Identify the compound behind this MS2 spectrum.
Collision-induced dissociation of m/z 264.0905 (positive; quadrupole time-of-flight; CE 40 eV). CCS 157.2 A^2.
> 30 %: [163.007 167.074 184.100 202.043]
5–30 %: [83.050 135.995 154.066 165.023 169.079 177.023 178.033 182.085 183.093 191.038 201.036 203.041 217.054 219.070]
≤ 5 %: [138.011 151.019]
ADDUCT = [M+H]+
FORMULA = C13H14ClN3O
SMILES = CC1CN(c2cc(Cl)ccc2C#N)CC1C(N)=O
